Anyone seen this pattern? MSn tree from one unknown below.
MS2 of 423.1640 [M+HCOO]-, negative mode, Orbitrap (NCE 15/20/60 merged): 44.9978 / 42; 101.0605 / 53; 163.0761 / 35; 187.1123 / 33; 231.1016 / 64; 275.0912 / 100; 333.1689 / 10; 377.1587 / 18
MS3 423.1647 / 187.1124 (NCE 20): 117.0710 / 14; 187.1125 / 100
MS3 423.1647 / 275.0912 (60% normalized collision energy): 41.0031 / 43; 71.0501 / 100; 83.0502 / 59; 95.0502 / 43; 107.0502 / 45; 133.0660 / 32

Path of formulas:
C21H27O9-, minus C8H12O8 gives C13H15O-
C21H27O9-, minus C6H12O4 gives C15H15O5-
Which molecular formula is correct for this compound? C20H26O7
Predicted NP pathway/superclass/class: Terpenoids / Sesquiterpenoids
Propose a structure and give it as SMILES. C=C1C(=O)OC2C1CC(=O)C(C)C(O)(C(=O)C=CC)C2OC(=O)C(C)CC
Name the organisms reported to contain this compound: Ratibida columnifera
